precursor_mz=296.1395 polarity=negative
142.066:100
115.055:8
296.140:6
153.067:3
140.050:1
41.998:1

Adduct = [M-H]-
Candidate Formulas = C9H23N5O4S (-1.0 ppm), C12H19F4N3O (+1.2 ppm), C17H19N3O2 (-3.2 ppm), C11H24ClN3O4 (+4.2 ppm); 11 CHNOPSFCl formulas within 5 ppm
Formula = C17H19N3O2
Fragments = 153.067 C7H9N2O2-, 142.066 C10H8N-
Groups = amide; urea; benzene ring; pyrrolidine
Smiles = O=C(NCC(=O)N1CCCC1)Nc1ccc2ccccc2c1
Instrument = Orbitrap ID-X, MSn scans merged into one pseudo-MS2
Collision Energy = stepped or merged NCE 15/20/40/60
